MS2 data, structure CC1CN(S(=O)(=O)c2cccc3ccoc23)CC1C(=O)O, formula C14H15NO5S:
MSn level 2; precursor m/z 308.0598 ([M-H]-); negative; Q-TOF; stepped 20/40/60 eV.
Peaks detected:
strong (>30%): 264.070 [C13H14NO3S-] 117.034 [C8H5O-]
medium (5-30%): 180.996 [C8H5O3S-] 308.060 [C14H14NO5S-] 196.007 [C8H6NO3S-]
